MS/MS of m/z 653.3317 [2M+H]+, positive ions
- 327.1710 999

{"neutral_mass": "326.1630", "formula": "C19H22N2O3", "instrument": "Bruker timsTOF Pro 2", "collision_energy": "20 eV", "ccs": "261.8"}
